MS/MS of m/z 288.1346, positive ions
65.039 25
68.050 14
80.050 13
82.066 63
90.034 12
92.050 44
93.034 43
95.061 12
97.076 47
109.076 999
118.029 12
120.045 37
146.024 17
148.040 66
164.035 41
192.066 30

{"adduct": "[M+H]+", "formula": "C15H17N3O3", "fragments": "148.040 C8H6NO2+, 109.076 C6H9N2+, 97.076 C5H9N2+", "smiles": "Cc1cc(CN2CCOc3c(C(=O)O)cccc32)n(C)n1", "instrument": "Bruker timsTOF Pro 2", "collision_energy": "60 eV", "ccs": "170.0"}
